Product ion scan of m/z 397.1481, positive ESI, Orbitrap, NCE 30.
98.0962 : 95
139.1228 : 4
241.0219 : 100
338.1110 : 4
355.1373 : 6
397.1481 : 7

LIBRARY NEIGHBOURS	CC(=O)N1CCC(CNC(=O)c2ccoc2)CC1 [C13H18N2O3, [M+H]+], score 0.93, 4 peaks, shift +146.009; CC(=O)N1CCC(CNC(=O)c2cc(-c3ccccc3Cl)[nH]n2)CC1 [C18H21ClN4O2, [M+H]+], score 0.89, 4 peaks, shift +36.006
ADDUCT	[M+H]+
NEUTRAL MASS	396.1409
FORMULA	C18H19F3N4O3
FRAGMENTS	355.1373 C16H18F3N4O2+, 241.0219 C10H4F3N2O2+, 98.0962 C6H12N+
GROUPS	amide, benzene ring, piperidine, trifluoromethyl
SMILES	CC(=O)NCC1CCN(C(=O)c2ccc(-c3noc(C(F)(F)F)n3)cc2)CC1
